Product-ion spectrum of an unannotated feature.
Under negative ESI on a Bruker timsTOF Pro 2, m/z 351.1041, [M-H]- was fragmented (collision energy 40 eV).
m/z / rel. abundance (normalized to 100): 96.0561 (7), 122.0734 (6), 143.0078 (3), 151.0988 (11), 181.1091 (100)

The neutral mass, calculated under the [M-H]- assumption, is 351.1041 + 1.0073 = 352.1114 Da.
Taking C16H18ClFN4O2 from the 102 candidates at 10 ppm (+3.3 ppm error, RDBE 9).
Key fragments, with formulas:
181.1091 C8H13N4O-, loss of C8H4ClFO
151.0988 C7H11N4-, loss of C9H6ClFO2
143.0078 C7H5ClF-, loss of C9H12N4O2
96.0561 C4H6N3-, loss of C12H11ClFNO2
These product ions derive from Cc1nnc(C2OCCC2CNC(=O)Cc2ccc(F)cc2Cl)[nH]1, molecular formula C16H18ClFN4O2.
The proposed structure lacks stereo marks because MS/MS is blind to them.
